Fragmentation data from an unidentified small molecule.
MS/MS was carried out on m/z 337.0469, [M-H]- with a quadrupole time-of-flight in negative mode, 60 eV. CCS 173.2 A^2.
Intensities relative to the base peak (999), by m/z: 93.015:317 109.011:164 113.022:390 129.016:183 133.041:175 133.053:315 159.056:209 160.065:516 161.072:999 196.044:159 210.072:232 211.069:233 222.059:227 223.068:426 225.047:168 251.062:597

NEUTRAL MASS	338.0537
PRECURSOR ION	C15H11F2N2O3S-
FRAGMENTS	161.072 C9H9N2O-; 159.056 C9H7N2O-; 133.053 C8H7NO-; 133.041 C7H5N2O-; 113.022 C6H3F2-
FORMULA	C15H12F2N2O3S
RDBE	10
GROUPS	lactam; aniline nitrogen; sulfonamide; benzene ring; aryl fluoride
SMILES	O=C1CCc2cc(NS(=O)(=O)c3cccc(F)c3F)ccc2N1
